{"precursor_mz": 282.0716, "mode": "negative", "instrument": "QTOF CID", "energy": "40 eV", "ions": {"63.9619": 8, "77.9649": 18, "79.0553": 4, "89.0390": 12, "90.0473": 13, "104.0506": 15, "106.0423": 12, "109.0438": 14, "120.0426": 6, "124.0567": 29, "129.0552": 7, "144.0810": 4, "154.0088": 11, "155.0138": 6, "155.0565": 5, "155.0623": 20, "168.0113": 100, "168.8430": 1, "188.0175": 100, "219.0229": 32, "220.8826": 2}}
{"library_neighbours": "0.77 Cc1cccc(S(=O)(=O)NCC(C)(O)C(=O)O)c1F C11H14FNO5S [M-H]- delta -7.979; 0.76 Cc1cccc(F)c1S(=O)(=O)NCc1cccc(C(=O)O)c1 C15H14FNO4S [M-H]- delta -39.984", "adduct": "[M-H]-", "formula": "C12H14FN3O2S", "fragments": "168.0113 C7H6NO2S-, 89.0390 C7H5-, 77.9649 NO2S-, 63.9619 O2S-", "smiles": "Cc1ccc(S(=O)(=O)NCc2cnn(C)c2)c(F)c1"}
